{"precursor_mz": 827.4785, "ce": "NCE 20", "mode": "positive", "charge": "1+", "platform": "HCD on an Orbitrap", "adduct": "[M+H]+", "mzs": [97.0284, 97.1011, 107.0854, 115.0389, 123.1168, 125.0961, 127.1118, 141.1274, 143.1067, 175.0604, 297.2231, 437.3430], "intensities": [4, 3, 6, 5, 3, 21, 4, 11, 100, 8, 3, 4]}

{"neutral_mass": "826.4715", "formula": "C43H70O15", "class": "Steroidal glycosides", "name": "Isoastragaloside II", "smiles": "CC(=O)OC1C(O)COC(OC2CCC34CC35CCC3(C)C(C6(C)CCC(C(C)(C)O)O6)C(O)CC3(C)C5CC(OC3OC(CO)C(O)C(O)C3O)C4C2(C)C)C1O", "reported_from": "Astragalus mongholicus, Astragalus membranaceus, Astragalus sieversianus"}
